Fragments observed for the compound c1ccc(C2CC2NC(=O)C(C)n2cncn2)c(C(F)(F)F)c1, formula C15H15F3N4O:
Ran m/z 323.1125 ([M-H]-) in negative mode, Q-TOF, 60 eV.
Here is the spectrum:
LARGE: [145.028,94.040,183.042]
MEDIUM: [140.051,68.025]
SMALL: [238.064]
CCS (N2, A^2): 196.2
